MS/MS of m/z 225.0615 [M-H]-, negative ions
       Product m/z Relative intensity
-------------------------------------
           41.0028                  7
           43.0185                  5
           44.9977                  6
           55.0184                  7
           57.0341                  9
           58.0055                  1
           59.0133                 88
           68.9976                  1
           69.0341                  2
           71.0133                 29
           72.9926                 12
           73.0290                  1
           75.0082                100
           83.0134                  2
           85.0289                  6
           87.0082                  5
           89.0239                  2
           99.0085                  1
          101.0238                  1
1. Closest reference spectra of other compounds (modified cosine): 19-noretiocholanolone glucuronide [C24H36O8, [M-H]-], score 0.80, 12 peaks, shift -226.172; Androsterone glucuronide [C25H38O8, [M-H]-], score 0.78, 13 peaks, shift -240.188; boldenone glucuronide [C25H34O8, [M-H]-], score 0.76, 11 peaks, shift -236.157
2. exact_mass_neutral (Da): 226.0689
3. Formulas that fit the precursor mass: C7H14O8 (-0.4 ppm), C8H13ClF2N2O (+1.5 ppm), C8H18O3S2 (-4.2 ppm), C6H9F3N4O2 (+4.5 ppm); 7 CHNOPSFCl formulas within 5 ppm
4. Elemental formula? C7H14O8
5. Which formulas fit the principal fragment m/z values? 75.0082 C2H3O3-, 72.9926 C2HO3-, 71.0133 C3H3O2-, 59.0133 C2H3O2-, 57.0341 C3H5O-
6. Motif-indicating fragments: 59.0133 = acetate or sugar cross-ring ion
7. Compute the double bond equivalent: 1
8. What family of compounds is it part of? Organic oxygen compounds > Organooxygen compounds > Carbohydrates and carbohydrate conjugates
9. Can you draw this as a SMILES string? O=C(O)C(O)C(O)C(O)C(O)C(O)CO
10. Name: Glucoheptonic acid
11. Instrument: Orbitrap ID-X
12. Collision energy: NCE 60
